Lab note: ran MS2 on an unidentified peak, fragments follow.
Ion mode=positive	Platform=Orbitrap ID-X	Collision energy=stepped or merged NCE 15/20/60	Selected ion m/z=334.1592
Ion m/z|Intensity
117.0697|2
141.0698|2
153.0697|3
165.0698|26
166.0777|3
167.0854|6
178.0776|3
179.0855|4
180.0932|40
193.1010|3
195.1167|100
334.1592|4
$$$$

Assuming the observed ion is [M+H]+, M is 334.1592 - 1.0073 = 333.1519 Da.
Elemental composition C22H20FNO (-2.9 ppm, RDBE 13), picked from 22 formulas within 5 ppm.
Top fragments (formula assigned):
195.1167 C15H15+, loss of C7H6FNO
180.0932 C14H12+, loss of C8H9FNO
179.0855 C14H11+, loss of C8H10FNO
Substructures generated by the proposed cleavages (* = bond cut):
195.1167 *C(c1ccccc1)c1cc(C)ccc1C
Hence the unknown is c1(C)ccc(C)cc1C(NC(=O)c1ccc(F)cc1)c1ccccc1, corresponding to C22H20FNO.
